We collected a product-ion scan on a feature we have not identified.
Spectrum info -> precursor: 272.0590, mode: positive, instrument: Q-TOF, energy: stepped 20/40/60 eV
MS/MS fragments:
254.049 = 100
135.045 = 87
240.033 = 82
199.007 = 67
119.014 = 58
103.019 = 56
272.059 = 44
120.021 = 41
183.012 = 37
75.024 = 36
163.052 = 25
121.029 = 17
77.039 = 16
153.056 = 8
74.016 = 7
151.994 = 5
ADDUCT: [M+H]+
NEUTRAL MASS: 271.0514
PRECURSOR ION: C11H14NO5S+
FRAGMENTS: 254.049 C11H12NO4S+, 240.033 C10H10NO4S+, 199.007 C8H7O4S+, 135.045 C8H7O2+, 119.014 C7H3O2+
NEUTRAL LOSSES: H2O (water) to 254.049; CH4O (methanol) to 240.033
DIAGNOSTIC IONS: 77.039 = phenyl
FORMULA: C11H13NO5S
RDBE: 6
GROUPS: ester; amide; methoxy; benzene ring
SMILES: CNC(=O)CS(=O)(=O)c1ccc(C(=O)OC)cc1
NAME: methyl 4-[(methylcarbamoyl)methanesulfonyl]benzoate
